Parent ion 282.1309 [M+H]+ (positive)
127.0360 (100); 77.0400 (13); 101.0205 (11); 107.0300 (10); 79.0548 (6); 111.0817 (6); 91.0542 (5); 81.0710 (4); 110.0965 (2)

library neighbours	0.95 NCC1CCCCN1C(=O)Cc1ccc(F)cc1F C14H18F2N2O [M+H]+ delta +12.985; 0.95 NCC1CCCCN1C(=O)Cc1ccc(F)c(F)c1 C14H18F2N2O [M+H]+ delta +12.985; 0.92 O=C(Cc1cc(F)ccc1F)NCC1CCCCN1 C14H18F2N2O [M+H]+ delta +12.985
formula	C15H17F2NO2
diagnostic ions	91.0542 = benzyl/tropylium
smiles	N(C(=O)Cc1cccc(F)c1F)C1CC12CCOCC2
name	2-(2,3-difluorophenyl)-N-{6-oxaspiro[2.5]octan-1-yl}acetamide
instrument	Bruker timsTOF Pro 2
collision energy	60 eV
ccs	158.8
